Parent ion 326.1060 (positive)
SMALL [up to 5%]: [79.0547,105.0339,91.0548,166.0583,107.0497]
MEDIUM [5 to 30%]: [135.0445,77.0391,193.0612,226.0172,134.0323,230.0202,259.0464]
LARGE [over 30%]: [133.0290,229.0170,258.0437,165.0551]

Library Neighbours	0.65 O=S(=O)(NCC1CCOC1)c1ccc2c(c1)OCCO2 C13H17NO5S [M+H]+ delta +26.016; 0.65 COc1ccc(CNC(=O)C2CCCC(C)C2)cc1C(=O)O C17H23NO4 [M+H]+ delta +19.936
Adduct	[M+H]+
Neutral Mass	325.0984
Candidate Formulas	C9H18F3NO8 (+0.8 ppm), C15H19NO5S (+1.0 ppm), C18H16ClN3O (+1.6 ppm), C9H17F5N3O2P (+2.7 ppm), C17H21Cl2NO (-4.0 ppm); 58 CHNOPSFCl formulas within 10 ppm
Formula	C15H19NO5S
Smiles	COCc1cc(C(=O)O)cc(S(=O)(=O)N2CC=C(C)CC2)c1
Name	3-(methoxymethyl)-5-[(4-methyl-1,2,3,6-tetrahydropyridin-1-yl)sulfonyl]benzoic acid
Instrument	Bruker timsTOF Pro 2
Collision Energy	20/40/60 eV combined
Ccs	246.4
